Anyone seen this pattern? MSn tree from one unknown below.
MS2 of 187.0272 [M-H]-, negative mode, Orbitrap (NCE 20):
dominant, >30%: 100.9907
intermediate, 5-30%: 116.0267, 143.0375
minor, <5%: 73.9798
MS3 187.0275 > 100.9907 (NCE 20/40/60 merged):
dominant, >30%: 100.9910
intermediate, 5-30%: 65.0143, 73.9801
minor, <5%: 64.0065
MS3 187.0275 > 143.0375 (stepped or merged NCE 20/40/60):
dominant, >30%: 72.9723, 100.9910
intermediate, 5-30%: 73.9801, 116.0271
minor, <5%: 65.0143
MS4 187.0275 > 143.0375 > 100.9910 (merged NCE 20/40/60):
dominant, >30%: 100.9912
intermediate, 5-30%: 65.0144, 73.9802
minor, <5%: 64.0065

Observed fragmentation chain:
C7H8ClN2O2- -(C4H6O2)-> C3H2ClN2-
C7H8ClN2O2- -(CO2)-> C6H8ClN2- -(C3H6)-> C3H2ClN2-
What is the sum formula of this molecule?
C7H9ClN2O2
Molecular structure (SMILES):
OC(=O)c1c(Cl)cnn1C(C)C
